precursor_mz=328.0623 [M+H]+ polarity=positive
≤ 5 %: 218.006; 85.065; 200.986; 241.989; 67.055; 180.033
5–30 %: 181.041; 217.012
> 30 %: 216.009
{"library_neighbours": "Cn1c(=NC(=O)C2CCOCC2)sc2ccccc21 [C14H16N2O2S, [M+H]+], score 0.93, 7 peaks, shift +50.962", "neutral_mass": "327.0541", "candidate_formulas": "C18H6FN5O (-1.9 ppm), C14H15Cl2N3O2 (+2.7 ppm), C8H17Cl2F2N3O4 (-4.3 ppm), C9H17ClF3NO4S (+9.6 ppm), C15H18ClNOS2 (+9.8 ppm); 83 CHNOPSFCl formulas within 10 ppm", "formula": "C14H15Cl2N3O2", "fragments": "216.009 C8H8Cl2N3+; 200.986 C10H2ClN2O+; 85.065 C5H9O+", "smiles": "Cn1c(NC(=O)C2CCOCC2)nc2cc(Cl)c(Cl)cc21", "instrument": "Bruker timsTOF Pro 2", "collision_energy": "40 eV", "ccs": "173.6"}
